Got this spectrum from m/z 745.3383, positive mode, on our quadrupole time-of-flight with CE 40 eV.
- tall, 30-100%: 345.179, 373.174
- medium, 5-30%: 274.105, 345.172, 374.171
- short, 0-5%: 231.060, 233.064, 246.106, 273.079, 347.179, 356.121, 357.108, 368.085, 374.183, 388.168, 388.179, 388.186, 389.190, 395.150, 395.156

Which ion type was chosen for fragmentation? [2M+H]+. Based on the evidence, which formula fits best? C21H22F2N2O2. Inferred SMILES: Cc1cc(F)ccc1-c1ccc(C(=O)N2CCNC(=O)C2C(C)C)cc1F.
